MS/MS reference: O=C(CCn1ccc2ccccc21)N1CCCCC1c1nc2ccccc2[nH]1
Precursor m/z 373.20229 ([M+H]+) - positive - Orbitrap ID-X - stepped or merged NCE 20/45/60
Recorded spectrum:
|Peak m/z|height|Annotation|
|-----|-----|-----|
|56.04922|3|C3H6N+|
|70.06478|19|C4H8N+|
|84.08044|77|C5H10N+|
|119.06006|52|C7H7N2+|
|130.06490|56|C9H8N+|
|133.07572|13|C8H9N2+|
|172.07543|2|C11H10NO+|
|185.10718|18|C12H13N2+|
|202.13363|9|C12H16N3+|
|256.14387|3|C15H18N3O+|
|373.20171|100|C23H25N4O+|
